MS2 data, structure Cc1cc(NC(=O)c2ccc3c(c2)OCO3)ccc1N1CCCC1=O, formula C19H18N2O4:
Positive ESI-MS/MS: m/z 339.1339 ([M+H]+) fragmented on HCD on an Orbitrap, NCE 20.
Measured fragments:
339.134, 100 | 149.023, 9 | 217.097, 5 | 189.102, 3
